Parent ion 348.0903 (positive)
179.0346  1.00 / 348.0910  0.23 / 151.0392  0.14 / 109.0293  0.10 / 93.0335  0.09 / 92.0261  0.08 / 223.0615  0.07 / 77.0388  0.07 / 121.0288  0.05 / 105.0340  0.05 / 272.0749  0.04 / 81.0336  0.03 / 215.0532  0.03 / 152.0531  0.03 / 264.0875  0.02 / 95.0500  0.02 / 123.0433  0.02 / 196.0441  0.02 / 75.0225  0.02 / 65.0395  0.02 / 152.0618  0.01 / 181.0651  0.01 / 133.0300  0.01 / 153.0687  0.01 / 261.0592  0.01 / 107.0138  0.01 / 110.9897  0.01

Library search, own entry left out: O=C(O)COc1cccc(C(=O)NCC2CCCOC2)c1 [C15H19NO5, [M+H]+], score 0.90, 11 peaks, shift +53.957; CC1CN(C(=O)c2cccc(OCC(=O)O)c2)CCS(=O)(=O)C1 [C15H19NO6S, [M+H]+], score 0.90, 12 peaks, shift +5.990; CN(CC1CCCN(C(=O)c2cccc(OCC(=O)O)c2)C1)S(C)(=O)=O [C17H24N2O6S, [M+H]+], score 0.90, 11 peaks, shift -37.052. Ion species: [M+H]+. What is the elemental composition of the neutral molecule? C17H17NO5S. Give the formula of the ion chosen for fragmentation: C17H18NO5S+. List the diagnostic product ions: 105.0340 = benzoyl, 77.0388 = phenyl. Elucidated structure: O=C(O)COc1cccc(C(=O)N2CCOC(c3ccsc3)C2)c1. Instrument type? Bruker timsTOF Pro 2. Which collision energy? stepped 20/40/60 eV. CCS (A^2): 181.1.
